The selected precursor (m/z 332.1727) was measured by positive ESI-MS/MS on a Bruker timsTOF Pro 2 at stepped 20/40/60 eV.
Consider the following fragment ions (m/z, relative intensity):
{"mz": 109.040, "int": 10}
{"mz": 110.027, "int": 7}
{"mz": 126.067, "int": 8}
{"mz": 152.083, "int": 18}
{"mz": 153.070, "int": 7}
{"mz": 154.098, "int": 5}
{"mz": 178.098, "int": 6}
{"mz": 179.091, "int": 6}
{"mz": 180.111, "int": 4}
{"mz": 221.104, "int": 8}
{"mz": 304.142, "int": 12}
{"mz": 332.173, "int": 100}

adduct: [M+H]+
formula: C16H21N5O3
smiles: CCOc1cc(C)nc(N2CCN(C(=O)c3cc(C)on3)CC2)n1
name: 4-ethoxy-6-methyl-2-[4-(5-methyl-1,2-oxazole-3-carbonyl)piperazin-1-yl]pyrimidine
